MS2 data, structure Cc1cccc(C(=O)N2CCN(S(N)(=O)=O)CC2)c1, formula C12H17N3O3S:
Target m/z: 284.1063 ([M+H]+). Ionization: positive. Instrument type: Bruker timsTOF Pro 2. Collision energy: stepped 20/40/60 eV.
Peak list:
mz	rel_int (%)
119.050	100
91.055	62
205.134	18
284.107	3
Ion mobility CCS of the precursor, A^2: 163.8
